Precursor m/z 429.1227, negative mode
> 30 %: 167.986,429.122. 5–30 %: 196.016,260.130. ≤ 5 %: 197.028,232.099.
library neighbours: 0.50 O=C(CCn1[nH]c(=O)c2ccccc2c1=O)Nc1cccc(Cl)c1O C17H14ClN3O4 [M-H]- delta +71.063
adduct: [M-H]-
formula: C22H23ClN2O5
fragments: 260.130 C15H18NO3-, 232.099 C13H14NO3-, 196.016 C9H7ClNO2-, 167.986 C7H3ClNO2-
smiles: CCOc1cc2c(cc1CNC(=O)CCn1c(=O)oc3cc(Cl)ccc31)OC(C)C2
instrument: Bruker timsTOF Pro 2
collision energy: 20 eV
ccs: 208.3
